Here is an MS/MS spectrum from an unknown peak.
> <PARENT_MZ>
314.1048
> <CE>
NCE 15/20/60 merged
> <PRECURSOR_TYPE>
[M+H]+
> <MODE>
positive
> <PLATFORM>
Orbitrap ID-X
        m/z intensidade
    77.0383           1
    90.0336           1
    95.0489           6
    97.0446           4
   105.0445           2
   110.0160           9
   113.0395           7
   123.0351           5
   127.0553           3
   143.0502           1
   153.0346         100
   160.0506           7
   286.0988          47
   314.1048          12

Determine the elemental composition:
C15H12FN5O2
Q: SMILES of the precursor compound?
c1(-c2cccc(NC(=O)c3ccc(OC)cc3F)c2)nn[nH]n1
